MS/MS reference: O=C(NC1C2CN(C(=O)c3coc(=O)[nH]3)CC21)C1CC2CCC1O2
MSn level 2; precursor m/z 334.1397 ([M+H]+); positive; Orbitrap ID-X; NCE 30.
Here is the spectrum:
mz: [79.0538,81.0331,82.0647,84.0804,95.0487,97.0644,102.0910,125.0593,189.0157,193.0604,302.1001]
I: [100.0,60.2,60.7,43.5,16.8,96.5,35.6,48.0,13.1,28.9,14.8]
label: ["C6H7+","C5H5O+","C5H8N+","C5H10N+","C6H7O+","C6H9O+",null,"C7H9O2+",null,"C9H9N2O3+",null]
